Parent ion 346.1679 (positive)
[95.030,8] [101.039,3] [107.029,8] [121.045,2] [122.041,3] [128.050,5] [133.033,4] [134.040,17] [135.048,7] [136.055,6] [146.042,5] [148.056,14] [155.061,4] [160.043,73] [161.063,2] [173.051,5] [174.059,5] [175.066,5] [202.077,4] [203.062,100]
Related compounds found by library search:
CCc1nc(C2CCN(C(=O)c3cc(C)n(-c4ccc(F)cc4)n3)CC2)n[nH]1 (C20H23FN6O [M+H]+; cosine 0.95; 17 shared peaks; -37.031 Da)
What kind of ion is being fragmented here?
[M+H]+
Which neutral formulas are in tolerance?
C9H22ClF2N9O (+0.7 ppm), C17H20FN5O2 (+1.5 ppm), C17H29ClNO2P (-5.3 ppm), C12H26F2N3O4P (-6.6 ppm), C15H28N3O2PS (-9.7 ppm); 49 CHNOPSFCl formulas within 10 ppm
From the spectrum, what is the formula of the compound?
C17H20FN5O2
Determine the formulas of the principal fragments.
203.062 C11H8FN2O+, 174.059 C10H7FN2+, 160.043 C9H5FN2+, 146.042 C9H5FN+, 95.030 C6H4F+
Assigned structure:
Cc1cc(C(=O)N2CCCN(C(N)=O)CC2)nn1-c1cccc(F)c1
MS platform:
Bruker timsTOF Pro 2
Which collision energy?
60 eV
Collision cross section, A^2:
177.4
